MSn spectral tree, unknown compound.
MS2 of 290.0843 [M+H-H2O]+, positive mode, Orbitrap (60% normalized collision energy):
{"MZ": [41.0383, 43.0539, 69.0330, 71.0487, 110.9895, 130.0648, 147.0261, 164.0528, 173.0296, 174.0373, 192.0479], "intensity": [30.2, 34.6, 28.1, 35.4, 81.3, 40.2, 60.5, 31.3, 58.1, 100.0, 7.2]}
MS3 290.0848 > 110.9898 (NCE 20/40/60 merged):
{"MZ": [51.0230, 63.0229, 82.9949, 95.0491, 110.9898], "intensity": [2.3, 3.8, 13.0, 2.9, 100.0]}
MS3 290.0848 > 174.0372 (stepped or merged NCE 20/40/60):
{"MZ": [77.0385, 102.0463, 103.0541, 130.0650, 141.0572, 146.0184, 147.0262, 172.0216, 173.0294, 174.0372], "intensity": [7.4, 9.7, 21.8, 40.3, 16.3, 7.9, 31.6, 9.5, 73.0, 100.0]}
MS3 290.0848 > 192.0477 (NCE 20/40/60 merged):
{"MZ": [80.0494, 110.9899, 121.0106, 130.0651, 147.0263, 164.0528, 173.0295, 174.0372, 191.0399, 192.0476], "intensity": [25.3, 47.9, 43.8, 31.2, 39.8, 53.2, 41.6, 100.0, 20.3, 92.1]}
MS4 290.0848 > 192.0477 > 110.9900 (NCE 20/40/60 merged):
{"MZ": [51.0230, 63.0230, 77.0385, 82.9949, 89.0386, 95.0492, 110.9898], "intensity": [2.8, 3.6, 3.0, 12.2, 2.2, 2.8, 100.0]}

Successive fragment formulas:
C15H16NO3S+ -(C5H8O3)-> C10H8NS+
C15H16NO3S+ -(C5H6O2)-> C10H10NOS+
Elemental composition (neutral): C15H17NO4S
Tentative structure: O=C(NCC(O)c1ccc(-c2cccs2)o1)C1CCOC1
